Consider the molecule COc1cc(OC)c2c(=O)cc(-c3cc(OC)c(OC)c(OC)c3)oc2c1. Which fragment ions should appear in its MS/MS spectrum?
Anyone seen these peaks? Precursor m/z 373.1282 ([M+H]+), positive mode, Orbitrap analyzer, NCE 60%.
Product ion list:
Tall	283.0963 [C17H15O4+],343.0807 [C18H15O7+],312.0990 [C18H16O5+],284.1042 [C17H16O4+],357.0961 [C19H17O7+]
Medium	269.0805,339.0859 [C19H15O6+],328.0571,315.0860 [C17H15O6+],167.0334,314.0782 [C17H14O6+],327.0860 [C18H15O6+]
